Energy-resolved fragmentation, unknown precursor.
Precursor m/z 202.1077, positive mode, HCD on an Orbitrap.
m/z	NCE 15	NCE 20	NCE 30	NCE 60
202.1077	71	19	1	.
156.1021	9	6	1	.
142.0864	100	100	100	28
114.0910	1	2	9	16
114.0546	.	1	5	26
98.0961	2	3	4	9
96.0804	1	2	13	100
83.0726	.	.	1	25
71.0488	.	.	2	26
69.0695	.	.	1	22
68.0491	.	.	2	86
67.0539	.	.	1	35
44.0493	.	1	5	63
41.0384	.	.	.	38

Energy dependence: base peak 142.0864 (C7H12NO2+) at low CE -> 96.0804 (C6H10N+) at high CE.
Question: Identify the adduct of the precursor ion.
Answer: [M+H]+
Question: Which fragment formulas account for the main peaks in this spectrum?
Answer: 142.0864 C7H12NO2+, 114.0910 C6H12NO+, 114.0546 C5H8NO2+, 96.0804 C6H10N+, 83.0726 C5H9N+, 71.0488 C4H7O+, 69.0695 C5H9+, 68.0491 C4H6N+
Question: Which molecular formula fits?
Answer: C9H15NO4
Question: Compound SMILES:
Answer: COC1CCCCN(CC(=O)O)C1=O
